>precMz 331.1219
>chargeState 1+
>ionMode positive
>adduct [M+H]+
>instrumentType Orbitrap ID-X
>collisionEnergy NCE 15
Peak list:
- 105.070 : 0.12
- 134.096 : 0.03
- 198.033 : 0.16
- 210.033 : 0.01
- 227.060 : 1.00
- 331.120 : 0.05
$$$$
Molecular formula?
C16H18N4O2S
What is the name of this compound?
N-(5-methyl-1,3,4-thiadiazol-2-yl)-5-oxo-1-(1-phenylethyl)pyrrolidine-3-carboxamide
Candidate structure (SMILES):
Cc1nnc(NC(=O)C2CC(=O)N(C(C)c3ccccc3)C2)s1
